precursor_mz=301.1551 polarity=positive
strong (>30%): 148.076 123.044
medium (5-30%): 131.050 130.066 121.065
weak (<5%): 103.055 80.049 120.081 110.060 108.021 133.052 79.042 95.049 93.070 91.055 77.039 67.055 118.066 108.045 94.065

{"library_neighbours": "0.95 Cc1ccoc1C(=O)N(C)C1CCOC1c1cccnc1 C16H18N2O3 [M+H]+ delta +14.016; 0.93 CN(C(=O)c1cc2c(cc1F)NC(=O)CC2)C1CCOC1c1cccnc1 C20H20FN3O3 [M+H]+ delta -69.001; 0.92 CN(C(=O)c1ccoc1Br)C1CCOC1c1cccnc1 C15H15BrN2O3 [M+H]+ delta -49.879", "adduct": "[M+H]+", "candidate_formulas": "C8H22FN6O3P (+1.1 ppm), C17H20N2O3 (+1.4 ppm), C12H21ClN6O (+4.3 ppm), C11H22F2N2O5 (-6.2 ppm), C17H20F4 (-7.6 ppm); 33 CHNOPSFCl formulas within 10 ppm", "formula": "C17H20N2O3", "fragments": "148.076 C9H10NO+, 131.050 C9H7O+, 130.066 C9H8N+, 123.044 C7H7O2+, 121.065 C8H9O+", "groups": "amide, pyridine, furan", "smiles": "CCc1occc1C(=O)N(C)C1CCOC1c1cccnc1", "instrument": "Bruker timsTOF Pro 2", "collision_energy": "40 eV", "ccs": "173.0"}
